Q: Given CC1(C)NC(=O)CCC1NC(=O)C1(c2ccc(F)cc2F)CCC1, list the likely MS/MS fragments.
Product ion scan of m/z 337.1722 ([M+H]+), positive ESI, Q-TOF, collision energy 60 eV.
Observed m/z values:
SHORT (0-5%): 84.082 [C5H10N+], 99.023, 101.020, 126.092 [C7H12NO+], 146.053 [C10H7F+], 147.036, 147.061 [C10H8F+], 151.036 [C9H5F2+]
MEDIUM (5-30%): 119.029 [C8H4F+], 152.044 [C9H6F2+], 167.067 [C10H9F2+]
TALL (30-100%): 127.036 [C7H5F2+], 139.036 [C8H5F2+]
